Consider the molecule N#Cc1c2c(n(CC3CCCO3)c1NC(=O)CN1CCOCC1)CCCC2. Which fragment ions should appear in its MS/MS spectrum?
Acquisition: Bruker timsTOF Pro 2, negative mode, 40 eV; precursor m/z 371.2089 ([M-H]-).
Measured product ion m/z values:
132.0558 | 8
160.0884 | 100 C9H10N3-
186.0677 | 26 C10H8N3O-
287.1465 | 12
325.1777 | 4 C19H23N3O2-
371.2095 | 6 C20H27N4O3-
CCS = 204.2
